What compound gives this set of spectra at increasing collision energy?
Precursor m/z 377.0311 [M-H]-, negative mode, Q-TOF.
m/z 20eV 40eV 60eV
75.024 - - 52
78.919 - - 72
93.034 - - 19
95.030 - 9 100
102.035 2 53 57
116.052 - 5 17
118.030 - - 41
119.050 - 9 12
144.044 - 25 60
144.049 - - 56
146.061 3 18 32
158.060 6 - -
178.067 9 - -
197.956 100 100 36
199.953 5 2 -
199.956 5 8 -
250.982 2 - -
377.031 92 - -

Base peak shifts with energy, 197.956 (C7H5BrNO-) first, then 95.030 (C6H4F-) at the top of the ramp.
{"formula": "C17H16BrFN2O2", "smiles": "O=C(CCNC(=O)c1ccc(Br)cc1)NCc1ccccc1F"}
